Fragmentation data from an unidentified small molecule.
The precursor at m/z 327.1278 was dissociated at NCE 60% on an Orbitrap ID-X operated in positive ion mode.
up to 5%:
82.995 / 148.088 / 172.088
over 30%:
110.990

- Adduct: [M+H]+
- MONOISOTOPIC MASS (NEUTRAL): 326.1201
- The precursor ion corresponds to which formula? C17H19N4OS+
- Formula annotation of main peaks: 110.990 C5H3OS+
- Identify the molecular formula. C17H18N4OS
- Identified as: 3-{3-ETHYL-3H-IMIDAZO[4,5-B]PYRIDIN-2-YL}-1-(THIOPHENE-3-CARBONYL)PYRROLIDINE
- Structure, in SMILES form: CCn1c(C2CCN(C(=O)c3ccsc3)C2)nc2cccnc21
